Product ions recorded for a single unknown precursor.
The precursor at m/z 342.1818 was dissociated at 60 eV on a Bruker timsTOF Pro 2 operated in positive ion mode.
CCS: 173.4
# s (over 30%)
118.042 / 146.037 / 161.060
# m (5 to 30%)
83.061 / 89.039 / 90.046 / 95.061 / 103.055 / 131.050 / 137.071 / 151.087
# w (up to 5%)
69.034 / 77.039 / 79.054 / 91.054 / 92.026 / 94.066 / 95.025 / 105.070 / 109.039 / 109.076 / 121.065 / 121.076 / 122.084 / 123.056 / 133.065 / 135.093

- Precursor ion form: [M+H]+
- Formula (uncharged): C19H23N3O3
- Resolved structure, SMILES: COc1ccc2oc(CNCC3CCOC3c3ccnn3C)cc2c1
